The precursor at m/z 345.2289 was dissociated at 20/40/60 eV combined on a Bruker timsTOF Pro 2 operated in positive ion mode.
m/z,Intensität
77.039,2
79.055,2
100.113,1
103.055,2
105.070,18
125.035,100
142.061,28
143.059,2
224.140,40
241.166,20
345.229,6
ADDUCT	[M+H]+
NEUTRAL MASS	344.2212
FORMULA	C19H28N4O2
FRAGMENTS	241.166 C11H21N4O2+, 224.140 C11H18N3O2+, 142.061 C5H8N3O2+, 125.035 C5H5N2O2+, 105.070 C8H9+
SMILES	CCC(CC)(CNC(=O)c1cc(O)n(C)n1)NC(C)c1ccccc1
NAME	N-{2-ethyl-2-[(1-phenylethyl)amino]butyl}-5-hydroxy-1-methyl-1H-pyrazole-3-carboxamide
